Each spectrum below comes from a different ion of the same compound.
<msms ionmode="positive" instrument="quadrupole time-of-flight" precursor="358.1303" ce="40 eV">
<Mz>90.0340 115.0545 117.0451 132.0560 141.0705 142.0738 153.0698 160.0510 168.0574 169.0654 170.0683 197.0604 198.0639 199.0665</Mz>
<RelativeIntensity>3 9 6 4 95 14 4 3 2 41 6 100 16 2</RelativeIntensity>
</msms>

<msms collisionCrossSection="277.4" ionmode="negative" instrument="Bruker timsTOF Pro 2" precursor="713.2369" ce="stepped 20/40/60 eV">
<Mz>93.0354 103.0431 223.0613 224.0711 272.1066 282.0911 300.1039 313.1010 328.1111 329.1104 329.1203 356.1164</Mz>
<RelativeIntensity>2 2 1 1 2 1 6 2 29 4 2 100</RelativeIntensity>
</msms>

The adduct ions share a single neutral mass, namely 357.1230 from 358.1303 as [M+H]+; 357.1221 from 713.2369 as [2M-H]-.
1. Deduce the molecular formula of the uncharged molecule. C20H15N5O2
2. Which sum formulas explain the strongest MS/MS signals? from the [2M-H]- precursor, 356.1164 C20H14N5O2-
3. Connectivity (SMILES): O=C(Nc1cccc(-c2nnn[nH]2)c1)c1cccc(Oc2ccccc2)c1
